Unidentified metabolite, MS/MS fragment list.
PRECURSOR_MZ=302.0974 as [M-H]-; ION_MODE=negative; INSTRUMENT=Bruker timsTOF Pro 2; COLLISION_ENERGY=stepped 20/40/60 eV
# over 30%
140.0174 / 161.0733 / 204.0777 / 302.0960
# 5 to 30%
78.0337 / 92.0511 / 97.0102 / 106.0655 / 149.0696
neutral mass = 303.1041
precursor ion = C15H16N3O2S-
formula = C15H17N3O2S
smiles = Cc1ccsc1C(=O)NCCC(=O)NCc1cccnc1
